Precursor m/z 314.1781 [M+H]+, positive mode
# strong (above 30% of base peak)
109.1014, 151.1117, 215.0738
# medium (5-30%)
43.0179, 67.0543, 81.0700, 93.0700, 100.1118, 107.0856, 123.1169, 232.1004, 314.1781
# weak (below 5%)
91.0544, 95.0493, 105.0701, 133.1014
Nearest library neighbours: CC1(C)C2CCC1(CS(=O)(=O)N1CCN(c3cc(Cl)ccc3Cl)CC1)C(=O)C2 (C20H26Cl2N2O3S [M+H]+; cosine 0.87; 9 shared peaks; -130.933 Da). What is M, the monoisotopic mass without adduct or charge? 313.1712. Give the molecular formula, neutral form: C16H27NO3S. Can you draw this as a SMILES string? CC1(C)C2CCC1(CS(=O)(=O)NC1CCCCC1)C(=O)C2. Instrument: Orbitrap ID-X. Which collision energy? stepped or merged NCE 15/20/60.
